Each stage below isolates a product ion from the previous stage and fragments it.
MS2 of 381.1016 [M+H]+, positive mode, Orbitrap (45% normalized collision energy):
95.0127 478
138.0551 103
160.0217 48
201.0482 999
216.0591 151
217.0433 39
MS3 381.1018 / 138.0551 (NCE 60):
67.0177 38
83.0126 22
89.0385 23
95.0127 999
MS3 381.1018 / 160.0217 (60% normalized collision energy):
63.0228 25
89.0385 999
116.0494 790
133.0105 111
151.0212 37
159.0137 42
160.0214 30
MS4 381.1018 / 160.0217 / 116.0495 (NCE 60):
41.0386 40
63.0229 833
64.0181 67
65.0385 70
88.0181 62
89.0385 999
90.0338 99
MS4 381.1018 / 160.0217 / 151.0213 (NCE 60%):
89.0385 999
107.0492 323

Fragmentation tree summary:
C19H17N4O3S+, minus C12H9N3OS gives C7H8NO2+
C19H17N4O3S+, minus C10H11N3O3 gives C9H6NS+, minus CS gives C8H6N+
{"formula": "C19H16N4O3S", "smiles": "s1cc(-c2ccc(-c3noc(C(C)NC(=O)c4ccco4)n3)cc2)nc1C", "name": "N-(1-{3-[4-(2-METHYL-1,3-THIAZOL-4-YL)PHENYL]-1,2,4-OXADIAZOL-5-YL}ETHYL)FURAN-2-CARBOXAMIDE"}
